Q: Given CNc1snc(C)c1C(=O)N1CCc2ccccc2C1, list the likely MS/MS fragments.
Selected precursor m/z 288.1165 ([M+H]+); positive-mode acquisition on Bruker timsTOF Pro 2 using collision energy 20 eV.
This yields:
288.1172 100 C15H18N3OS+
155.0281 72 C6H7N2OS+
134.0970 42 C9H12N+
157.0240 4
Collision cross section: 166.4
